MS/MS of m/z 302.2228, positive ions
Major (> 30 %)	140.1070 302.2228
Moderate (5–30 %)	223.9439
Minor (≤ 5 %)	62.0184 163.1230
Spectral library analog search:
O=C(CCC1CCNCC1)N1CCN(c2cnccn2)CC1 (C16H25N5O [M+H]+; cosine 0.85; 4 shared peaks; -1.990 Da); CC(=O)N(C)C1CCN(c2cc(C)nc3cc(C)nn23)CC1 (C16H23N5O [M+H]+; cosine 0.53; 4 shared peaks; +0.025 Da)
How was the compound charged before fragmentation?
[M+H]+
Neutral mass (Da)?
301.2154
Formula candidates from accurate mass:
C18H27N3O (+0.4 ppm), C8H25F2N9O (+1.7 ppm), C15H28FN3O2 (-3.4 ppm), C13H27F4N3 (+4.7 ppm)
Predicted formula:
C18H27N3O
Assigned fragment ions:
163.1230 C10H15N2+, 140.1070 C8H14NO+
What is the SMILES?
C(CNC(=O)C1CCCC1)N1CCN(c2ccccc2)CC1
MS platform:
Orbitrap ID-X
Energy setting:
20% (normalized)
